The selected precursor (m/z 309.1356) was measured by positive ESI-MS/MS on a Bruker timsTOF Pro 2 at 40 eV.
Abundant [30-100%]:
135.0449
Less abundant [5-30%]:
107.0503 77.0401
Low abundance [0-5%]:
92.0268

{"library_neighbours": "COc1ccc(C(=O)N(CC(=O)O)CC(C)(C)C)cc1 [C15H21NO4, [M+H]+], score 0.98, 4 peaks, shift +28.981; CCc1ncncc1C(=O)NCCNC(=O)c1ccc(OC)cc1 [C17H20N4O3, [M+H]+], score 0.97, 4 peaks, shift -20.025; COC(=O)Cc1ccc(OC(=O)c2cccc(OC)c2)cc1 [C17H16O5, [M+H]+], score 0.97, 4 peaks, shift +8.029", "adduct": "[M+H]+", "neutral_mass": "308.1273", "formula": "C17H16N4O2", "fragments": "135.0449 C8H7O2+, 107.0503 C7H7O+, 77.0401 C6H5+", "smiles": "COc1ccc(C(=O)Nc2ccccc2-c2nncn2C)cc1"}
